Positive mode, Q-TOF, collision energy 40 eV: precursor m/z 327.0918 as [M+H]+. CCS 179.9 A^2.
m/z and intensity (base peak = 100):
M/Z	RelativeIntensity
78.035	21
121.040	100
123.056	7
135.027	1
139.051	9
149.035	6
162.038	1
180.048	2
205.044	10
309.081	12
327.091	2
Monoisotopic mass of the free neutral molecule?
326.0837
Can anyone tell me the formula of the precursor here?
C16H15N4O2S+
List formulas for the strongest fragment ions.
309.081 C16H13N4OS+, 205.044 C10H9N2OS+, 123.056 C6H7N2O+, 121.040 C6H5N2O+, 78.035 C5H4N+
Determine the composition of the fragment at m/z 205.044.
C10H9N2OS+
Parent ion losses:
H2O (water) to 309.081
Formula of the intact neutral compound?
C16H14N4O2S
Number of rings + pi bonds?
12
What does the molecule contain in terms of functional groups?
amide; benzene ring; pyridine; thiazole
Candidate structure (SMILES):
CCc1ccc2nc(NC(=O)c3ccc(C(N)=O)cn3)sc2c1
